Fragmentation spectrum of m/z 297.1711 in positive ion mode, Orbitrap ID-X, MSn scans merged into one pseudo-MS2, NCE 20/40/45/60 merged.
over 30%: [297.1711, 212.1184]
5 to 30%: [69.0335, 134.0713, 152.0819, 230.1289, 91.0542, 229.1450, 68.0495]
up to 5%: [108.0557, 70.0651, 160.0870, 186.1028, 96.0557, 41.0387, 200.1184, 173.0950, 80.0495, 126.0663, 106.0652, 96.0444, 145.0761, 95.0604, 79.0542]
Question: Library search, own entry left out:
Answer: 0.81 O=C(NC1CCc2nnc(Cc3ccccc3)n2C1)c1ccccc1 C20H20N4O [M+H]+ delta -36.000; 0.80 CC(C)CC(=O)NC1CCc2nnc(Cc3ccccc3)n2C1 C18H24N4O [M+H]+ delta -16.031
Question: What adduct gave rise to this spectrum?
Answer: [M+H]+
Question: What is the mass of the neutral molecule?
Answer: 296.1637
Question: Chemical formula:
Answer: C17H20N4O
Question: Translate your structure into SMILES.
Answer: O=C(NC1CCc2nnc(Cc3ccccc3)n2C1)C1CC1
